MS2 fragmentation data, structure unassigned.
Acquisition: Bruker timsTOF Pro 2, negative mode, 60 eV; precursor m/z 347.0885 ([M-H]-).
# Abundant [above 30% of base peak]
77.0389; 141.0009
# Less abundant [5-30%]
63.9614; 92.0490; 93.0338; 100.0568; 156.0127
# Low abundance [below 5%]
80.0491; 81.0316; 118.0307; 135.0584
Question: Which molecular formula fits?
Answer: C14H18F2N2O4S
Question: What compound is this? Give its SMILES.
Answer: O=C(CNS(=O)(=O)c1ccccc1)N1CCC(F)(F)C(CO)C1
